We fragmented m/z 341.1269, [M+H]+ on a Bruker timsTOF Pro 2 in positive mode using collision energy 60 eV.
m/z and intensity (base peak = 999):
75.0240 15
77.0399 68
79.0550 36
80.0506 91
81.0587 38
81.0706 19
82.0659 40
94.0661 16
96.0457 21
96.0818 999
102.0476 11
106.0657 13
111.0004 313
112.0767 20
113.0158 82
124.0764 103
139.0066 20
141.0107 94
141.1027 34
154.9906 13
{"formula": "C16H21ClN2O4", "smiles": "NC(=O)CC1(O)CCCN(C(=O)CCOc2ccc(Cl)cc2)C1"}
